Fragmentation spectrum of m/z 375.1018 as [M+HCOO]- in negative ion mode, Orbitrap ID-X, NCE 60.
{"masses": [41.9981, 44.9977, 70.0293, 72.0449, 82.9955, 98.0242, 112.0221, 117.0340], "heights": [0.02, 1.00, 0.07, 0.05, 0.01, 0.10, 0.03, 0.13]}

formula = C17H18N2O3S
precursor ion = C18H19N2O5S-
smiles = CC(O)(CNC(=O)NCc1cccs1)c1cc2ccccc2o1
